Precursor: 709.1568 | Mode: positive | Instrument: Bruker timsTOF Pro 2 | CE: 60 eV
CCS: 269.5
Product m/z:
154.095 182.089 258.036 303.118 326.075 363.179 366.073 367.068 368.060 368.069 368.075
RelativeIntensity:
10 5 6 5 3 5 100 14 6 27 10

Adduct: [2M+Na]+
Formula: C16H14ClN5O2
Groups: amide, methoxy, benzene ring, pyrazole, pyrimidine, aryl chloride
Smiles: COc1ccc(Cl)cc1-c1cc(NC(=O)c2ccnc(C)n2)[nH]n1
Name: N-[3-(5-chloro-2-methoxyphenyl)-1H-pyrazol-5-yl]-2-methylpyrimidine-4-carboxamide
